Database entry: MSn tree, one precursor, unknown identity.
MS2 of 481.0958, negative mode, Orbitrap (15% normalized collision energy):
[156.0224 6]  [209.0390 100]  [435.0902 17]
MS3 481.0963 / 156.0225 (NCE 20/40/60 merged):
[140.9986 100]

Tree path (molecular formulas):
C20H22ClN4O6S-, minus C13H15N3O5S gives C7H7ClNO-
ADDUCT: [M+HCOO]-
FORMULA: C19H21ClN4O4S
SMILES: COc1ccc(Cl)cc1NC(=O)NCCN1c2ccccc2N(C2CC2)S1(=O)=O
